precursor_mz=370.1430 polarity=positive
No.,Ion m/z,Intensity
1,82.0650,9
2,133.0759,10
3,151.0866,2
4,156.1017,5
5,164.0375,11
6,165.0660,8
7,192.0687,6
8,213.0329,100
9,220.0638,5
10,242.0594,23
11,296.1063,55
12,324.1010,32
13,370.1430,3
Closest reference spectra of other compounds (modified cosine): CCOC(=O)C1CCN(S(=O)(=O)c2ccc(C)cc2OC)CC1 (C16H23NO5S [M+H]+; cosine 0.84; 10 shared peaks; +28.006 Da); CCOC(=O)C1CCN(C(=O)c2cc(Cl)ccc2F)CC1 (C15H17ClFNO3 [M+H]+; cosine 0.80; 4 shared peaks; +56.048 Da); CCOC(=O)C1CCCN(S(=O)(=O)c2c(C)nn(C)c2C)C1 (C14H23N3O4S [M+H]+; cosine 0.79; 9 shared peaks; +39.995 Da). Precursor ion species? [M+H]+. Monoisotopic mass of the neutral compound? 369.1358. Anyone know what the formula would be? C16H23N3O5S. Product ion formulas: 324.1010 C14H18N3O4S+; 296.1063 C13H18N3O3S+; 213.0329 C8H9N2O3S+. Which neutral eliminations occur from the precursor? C2H6O (ethanol) to 324.1010. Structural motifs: ester; lactam; sulfonamide; piperidine. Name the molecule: ETHYL 1-({1-OXO-1H,2H,3H,4H,5H-PYRROLO[1,2-A][1,4]DIAZEPIN-8-YL}SULFONYL)PIPERIDINE-4-CARBOXYLATE. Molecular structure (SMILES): CCOC(=O)C1CCN(S(=O)(=O)c2cc3n(c2)CCCNC3=O)CC1. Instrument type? Orbitrap ID-X. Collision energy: NCE 30%.
